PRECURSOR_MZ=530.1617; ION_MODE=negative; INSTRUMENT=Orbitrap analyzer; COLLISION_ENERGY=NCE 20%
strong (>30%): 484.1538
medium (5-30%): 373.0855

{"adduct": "[M+HCOO]-", "formula": "C24H25ClFN5O3", "neutral_losses": "CH2O2 (formic acid from the adduct) to 484.1538", "smiles": "n1cnc2cc(OC3CCOC3)c(NC(=O)C=CCN(C)C)cc2c1Nc1ccc(F)c(Cl)c1", "name": "Afatinib"}
